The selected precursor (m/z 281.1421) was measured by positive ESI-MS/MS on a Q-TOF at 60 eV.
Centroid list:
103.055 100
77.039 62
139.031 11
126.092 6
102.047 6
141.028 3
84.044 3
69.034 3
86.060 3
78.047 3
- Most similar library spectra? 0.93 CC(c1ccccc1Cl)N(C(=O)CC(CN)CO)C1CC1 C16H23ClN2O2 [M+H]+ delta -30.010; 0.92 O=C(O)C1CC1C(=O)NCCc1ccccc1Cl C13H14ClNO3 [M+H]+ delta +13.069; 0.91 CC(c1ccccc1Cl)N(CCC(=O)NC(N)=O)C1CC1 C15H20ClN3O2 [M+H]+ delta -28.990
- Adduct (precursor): [M+H]+
- Give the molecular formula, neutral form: C15H21ClN2O
- Major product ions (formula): 139.031 C8H8Cl+, 103.055 C8H7+, 77.039 C6H5+
- Write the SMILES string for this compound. C(C)(c1ccccc1Cl)N(C(=O)CCCN)C1CC1
